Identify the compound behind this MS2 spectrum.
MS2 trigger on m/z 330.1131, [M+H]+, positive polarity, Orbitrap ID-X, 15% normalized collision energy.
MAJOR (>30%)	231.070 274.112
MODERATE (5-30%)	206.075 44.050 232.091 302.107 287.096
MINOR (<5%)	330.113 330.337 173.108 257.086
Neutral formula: C14H15N7OS. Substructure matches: amide; benzene ring. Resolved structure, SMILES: CC(C(=O)Nc1nnc(CCc2ccccc2)s1)n1cnnn1.
